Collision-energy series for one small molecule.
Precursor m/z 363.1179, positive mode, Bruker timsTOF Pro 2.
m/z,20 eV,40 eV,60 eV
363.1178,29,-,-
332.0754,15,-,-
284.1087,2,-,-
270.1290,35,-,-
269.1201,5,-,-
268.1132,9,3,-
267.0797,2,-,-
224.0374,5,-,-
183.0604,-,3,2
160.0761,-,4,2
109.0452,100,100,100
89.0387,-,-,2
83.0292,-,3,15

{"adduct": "[M+H]+", "formula": "C18H19FN2O3S", "smiles": "CN(Cc1ccccc1F)S(=O)(=O)c1ccc(N2CCCC2=O)cc1"}
